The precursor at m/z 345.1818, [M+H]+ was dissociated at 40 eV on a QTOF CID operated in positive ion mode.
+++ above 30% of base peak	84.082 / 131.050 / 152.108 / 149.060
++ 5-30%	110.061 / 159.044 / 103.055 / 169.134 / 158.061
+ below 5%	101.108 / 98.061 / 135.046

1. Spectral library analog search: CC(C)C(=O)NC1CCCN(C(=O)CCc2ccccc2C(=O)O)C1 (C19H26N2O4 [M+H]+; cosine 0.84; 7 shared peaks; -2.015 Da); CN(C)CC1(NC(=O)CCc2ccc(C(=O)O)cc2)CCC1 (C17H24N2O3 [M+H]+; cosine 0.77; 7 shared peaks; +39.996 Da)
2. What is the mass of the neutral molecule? 344.1736
3. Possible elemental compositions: C19H24N2O4 (+2.7 ppm), C9H22F2N8O4 (+3.8 ppm), C9H26Cl2N10 (+7.6 ppm); 53 CHNOPSFCl formulas within 10 ppm
4. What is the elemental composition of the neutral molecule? C19H24N2O4
5. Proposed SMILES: O=C(CCc1ccccc1C(=O)O)NC1CCN(C(=O)C2CC2)CC1
